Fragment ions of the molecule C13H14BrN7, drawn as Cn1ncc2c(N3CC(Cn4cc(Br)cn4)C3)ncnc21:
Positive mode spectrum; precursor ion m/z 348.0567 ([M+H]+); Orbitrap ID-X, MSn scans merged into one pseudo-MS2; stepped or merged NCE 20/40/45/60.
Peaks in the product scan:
348.0565; 100 C13H15BrN7+ | 202.1086; 97 C10H12N5+ | 162.0773; 41 C7H8N5+ | 198.9864; 18 C7H8BrN2+ | 133.0508; 14 C6H5N4+ | 119.0602; 8 C7H7N2+ | 70.0650; 5 C4H8N+ | 158.9551; 5 C4H4BrN2+ |
120.0680; 3 C7H8N2+ | 187.0852; 3 C9H9N5+ | 93.0572; 2 C6H7N+
